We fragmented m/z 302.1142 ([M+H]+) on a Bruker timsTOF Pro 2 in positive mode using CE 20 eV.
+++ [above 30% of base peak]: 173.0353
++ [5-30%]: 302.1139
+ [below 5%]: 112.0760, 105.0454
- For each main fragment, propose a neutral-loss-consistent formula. 173.0353 C9H5N2O2+
- Write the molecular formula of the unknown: C15H15N3O4
- rdbe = 10
- 2D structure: O=C(O)C1CCCN(C(=O)c2cnc3ccccn3c2=O)C1
